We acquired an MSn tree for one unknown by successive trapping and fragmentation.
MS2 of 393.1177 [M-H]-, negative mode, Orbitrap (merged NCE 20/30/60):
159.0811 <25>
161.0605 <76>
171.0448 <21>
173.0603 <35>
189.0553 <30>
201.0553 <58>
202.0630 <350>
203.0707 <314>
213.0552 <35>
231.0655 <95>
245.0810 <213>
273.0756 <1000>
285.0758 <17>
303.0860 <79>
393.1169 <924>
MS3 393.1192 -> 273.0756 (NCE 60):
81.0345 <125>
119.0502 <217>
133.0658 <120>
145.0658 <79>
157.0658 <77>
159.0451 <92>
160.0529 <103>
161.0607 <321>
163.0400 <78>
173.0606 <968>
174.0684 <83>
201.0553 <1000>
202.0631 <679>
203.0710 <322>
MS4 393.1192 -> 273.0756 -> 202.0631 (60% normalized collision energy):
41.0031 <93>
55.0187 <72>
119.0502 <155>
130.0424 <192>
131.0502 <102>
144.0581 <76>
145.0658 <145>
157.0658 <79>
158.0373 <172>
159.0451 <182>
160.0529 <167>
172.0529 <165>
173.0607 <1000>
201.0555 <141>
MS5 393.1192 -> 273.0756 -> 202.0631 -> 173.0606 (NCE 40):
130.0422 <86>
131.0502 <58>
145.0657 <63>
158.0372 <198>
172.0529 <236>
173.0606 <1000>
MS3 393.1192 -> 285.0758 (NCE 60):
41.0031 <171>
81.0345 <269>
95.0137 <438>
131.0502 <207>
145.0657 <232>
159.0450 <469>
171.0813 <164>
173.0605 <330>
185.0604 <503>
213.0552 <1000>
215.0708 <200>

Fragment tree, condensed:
C19H21O9- -(C4H8O4)-> C15H13O5- -(C3H3O2)-> C12H10O3- -(CHO)-> C11H9O2-
C19H21O9- -(C3H8O4)-> C16H13O5-
{"formula": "C19H22O9", "smiles": "C1(O)C(c2c(O)cc(C)c3c(=O)cc(CC(C)=O)oc23)OC(CO)C(O)C1O", "name": "Aloeresin B"}
